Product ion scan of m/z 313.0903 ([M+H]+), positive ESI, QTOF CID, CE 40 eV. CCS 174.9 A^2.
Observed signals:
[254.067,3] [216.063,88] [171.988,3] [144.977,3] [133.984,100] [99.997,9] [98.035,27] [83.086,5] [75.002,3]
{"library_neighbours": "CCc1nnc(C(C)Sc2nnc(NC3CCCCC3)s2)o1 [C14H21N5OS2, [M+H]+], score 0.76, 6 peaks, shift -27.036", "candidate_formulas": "C11H16N6OS2 (+1.0 ppm), C12H15F3O6 (+3.0 ppm), C9H13N8O3P (-5.8 ppm); 59 CHNOPSFCl formulas within 10 ppm", "formula": "C11H16N6OS2", "fragments": "216.063 C8H14N3S2+, 133.984 C2H4N3S2+, 98.035 C3H4N3O+", "rdbe": "7", "smiles": "Nc1nnc(CSc2nnc(NC3CCCCC3)s2)o1"}
